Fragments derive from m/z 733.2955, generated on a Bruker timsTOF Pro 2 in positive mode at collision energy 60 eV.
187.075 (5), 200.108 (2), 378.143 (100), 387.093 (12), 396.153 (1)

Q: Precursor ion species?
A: [2M+Na]+
Q: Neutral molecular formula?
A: C19H21N3O4
Q: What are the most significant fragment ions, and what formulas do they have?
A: 378.143 C19H21N3NaO4+, 187.075 C12H11O2+
Q: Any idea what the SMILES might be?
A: o1c(C(=O)N2CC(O)CC2c2nc(C)no2)c(C)c2c(C)ccc(C)c12
Q: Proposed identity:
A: (3R,5R)-5-(3-methyl-1,2,4-oxadiazol-5-yl)-1-(3,4,7-trimethyl-1-benzofuran-2-carbonyl)pyrrolidin-3-ol
